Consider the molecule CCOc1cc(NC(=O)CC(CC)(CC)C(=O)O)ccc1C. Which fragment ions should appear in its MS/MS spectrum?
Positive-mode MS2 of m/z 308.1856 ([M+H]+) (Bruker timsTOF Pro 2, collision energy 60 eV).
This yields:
+++, > 30 %: 77.0387 [C6H5+], 79.0548 [C6H7+], 91.0545 [C7H7+], 95.0494 [C6H7O+], 104.0495 [C7H6N+], 109.0524 [C6H7NO+], 122.0603 [C7H8NO+], 124.0764 [C7H10NO+].
Ion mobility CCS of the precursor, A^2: 179.2
